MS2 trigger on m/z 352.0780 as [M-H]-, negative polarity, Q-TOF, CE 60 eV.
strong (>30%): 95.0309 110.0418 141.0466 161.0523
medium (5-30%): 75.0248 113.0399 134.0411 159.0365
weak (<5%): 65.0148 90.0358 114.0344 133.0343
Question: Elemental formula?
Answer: C15H16FN3O4S
Question: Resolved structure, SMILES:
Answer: S(=O)(=O)(c1cnn(-c2ccccc2F)c1)N1CCCCC1C(=O)O
